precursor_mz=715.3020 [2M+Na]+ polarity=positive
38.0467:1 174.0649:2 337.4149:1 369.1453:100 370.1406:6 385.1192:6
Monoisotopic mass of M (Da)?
346.1560
Predicted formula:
C18H23ClN4O
Molecular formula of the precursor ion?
C36H46Cl2N8NaO2+
Formula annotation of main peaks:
369.1453 C18H23ClN4NaO+
Note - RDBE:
9
Elucidated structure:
CC(C)n1ccc(NC(=O)N2CCC(c3cccc(Cl)c3)CC2)n1
Instrument:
Bruker timsTOF Pro 2
Collision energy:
40 eV
Collision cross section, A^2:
260.5
